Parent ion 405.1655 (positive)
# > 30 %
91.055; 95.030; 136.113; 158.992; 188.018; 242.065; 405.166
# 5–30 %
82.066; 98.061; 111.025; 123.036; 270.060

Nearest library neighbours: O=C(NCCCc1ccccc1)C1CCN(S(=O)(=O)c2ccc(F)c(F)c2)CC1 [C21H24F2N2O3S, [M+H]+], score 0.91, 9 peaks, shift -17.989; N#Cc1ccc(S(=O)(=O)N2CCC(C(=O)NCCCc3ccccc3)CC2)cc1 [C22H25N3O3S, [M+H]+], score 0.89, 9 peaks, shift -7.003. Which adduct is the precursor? [M+H]+. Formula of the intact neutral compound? C21H25FN2O3S. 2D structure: O=C(NCCCc1ccccc1)C1CCN(S(=O)(=O)c2ccccc2F)CC1. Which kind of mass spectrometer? Bruker timsTOF Pro 2. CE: stepped 20/40/60 eV. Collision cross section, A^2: 191.8.
